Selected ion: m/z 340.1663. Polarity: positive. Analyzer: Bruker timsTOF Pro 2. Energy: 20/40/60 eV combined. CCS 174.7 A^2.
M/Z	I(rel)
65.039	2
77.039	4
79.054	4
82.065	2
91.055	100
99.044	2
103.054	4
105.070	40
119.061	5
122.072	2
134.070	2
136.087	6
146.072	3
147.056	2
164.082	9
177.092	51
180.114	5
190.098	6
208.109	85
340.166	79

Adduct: [M+H]+
Formula: C19H21N3O3
Smiles: Cc1occc1-c1cc(NC(=O)CCc2ccccc2)n(CCO)n1
